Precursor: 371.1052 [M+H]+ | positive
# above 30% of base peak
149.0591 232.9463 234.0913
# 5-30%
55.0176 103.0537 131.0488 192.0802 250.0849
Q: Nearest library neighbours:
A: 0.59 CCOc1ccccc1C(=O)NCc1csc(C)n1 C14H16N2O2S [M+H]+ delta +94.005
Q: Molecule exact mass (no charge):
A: 370.0987
Q: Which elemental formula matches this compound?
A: C19H18N2O4S
Q: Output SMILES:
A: CCC(=O)NS(=O)(=O)c1ccc(-c2c(-c3ccccc3)noc2C)cc1
Q: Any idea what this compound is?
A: Parecoxib
Q: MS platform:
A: Orbitrap ID-X
Q: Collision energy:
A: NCE 30
